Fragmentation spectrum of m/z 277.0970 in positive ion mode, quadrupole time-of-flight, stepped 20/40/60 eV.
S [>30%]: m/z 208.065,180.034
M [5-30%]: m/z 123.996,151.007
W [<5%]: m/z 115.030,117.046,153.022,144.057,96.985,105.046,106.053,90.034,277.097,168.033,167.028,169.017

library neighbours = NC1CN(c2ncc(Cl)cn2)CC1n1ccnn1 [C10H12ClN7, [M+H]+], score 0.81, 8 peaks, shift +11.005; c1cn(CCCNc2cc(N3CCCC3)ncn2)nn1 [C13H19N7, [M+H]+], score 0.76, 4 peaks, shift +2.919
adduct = [M+H]+
neutral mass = 276.0890
formula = C12H13ClN6
fragments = 208.065 C10H11ClN3+; 180.034 C8H7ClN3+; 151.007 C7H4ClN2+; 123.996 C6H3ClN+; 117.046 C7H5N2+
smiles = Cc1nc(NCCCn2ccnn2)c(Cl)cc1C#N
